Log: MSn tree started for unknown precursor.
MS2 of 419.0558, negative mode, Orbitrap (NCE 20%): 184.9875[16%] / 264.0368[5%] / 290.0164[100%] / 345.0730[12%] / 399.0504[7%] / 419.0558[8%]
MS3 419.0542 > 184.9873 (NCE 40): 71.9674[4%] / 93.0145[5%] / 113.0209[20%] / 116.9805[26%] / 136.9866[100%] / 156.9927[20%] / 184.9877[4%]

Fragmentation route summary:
C19H14ClF2N4OS- -(C11H11ClN4)-> C8H3F2OS-
How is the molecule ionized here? [M-H]-
Formula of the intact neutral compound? C19H15ClF2N4OS
Assigned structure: O=C(CSc1cc(NCc2ccc(Cl)cc2)ncn1)Nc1cc(F)ccc1F
